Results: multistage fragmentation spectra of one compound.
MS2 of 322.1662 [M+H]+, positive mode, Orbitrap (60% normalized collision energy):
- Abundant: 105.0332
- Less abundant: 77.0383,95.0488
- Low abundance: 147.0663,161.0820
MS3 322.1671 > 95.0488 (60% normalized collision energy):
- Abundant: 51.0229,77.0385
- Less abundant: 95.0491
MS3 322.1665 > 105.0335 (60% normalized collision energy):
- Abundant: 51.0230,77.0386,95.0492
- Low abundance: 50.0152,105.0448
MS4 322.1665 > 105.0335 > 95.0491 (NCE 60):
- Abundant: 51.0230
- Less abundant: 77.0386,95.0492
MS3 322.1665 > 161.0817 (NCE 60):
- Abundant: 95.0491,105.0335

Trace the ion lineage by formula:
C18H20N5O+ -(C12H13N5)-> C6H7O+
C18H20N5O+ -(C11H15N5)-> C7H5O+
C18H20N5O+ -(C10H11NO)-> C8H9N4+
Question: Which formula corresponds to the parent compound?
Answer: C18H19N5O
Question: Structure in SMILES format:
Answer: O=C(c1ccccc1)N1CCCN(c2ncnc3[nH]ccc23)CC1
